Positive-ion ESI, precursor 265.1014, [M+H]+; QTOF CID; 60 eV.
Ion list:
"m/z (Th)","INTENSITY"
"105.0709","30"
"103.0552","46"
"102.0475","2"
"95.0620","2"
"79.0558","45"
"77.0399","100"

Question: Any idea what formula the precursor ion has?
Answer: C13H17N2O2S+
Question: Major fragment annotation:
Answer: 105.0709 C8H9+, 103.0552 C8H7+, 77.0399 C6H5+
Question: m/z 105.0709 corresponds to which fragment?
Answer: C8H9+
Question: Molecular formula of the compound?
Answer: C13H16N2O2S
Question: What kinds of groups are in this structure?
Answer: benzene ring, imidazole
Question: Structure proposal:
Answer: CCc1nccn1S(=O)(=O)c1ccc(C)c(C)c1
Question: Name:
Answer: 1-(3,4-dimethylbenzenesulfonyl)-2-ethyl-1H-imidazole
